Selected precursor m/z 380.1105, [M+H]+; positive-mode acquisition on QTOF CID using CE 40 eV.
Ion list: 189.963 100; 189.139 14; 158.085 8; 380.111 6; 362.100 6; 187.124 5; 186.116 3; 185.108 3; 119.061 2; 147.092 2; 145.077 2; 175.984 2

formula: C17H21N3O3S2
smiles: NS(=O)(=O)c1cc(C(=O)Nc2ccccc2N2CCCCCC2)cs1
name: N-[2-(azepan-1-yl)phenyl]-5-sulfamoylthiophene-3-carboxamide
